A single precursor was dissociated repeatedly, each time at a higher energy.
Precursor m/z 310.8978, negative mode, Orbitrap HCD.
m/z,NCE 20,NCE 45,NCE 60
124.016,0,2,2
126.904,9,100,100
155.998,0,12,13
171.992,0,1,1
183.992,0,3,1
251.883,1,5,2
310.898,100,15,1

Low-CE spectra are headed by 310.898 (C8H5ClIO3-); high-CE spectra are headed by 126.904 (I-).
ADDUCT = [M-H]-
FRAGMENTS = 155.998 C7H5ClO2-; 126.904 I-
FORMULA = C8H6ClIO3
SMILES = COC(=O)c1cc(Cl)c(O)c(I)c1
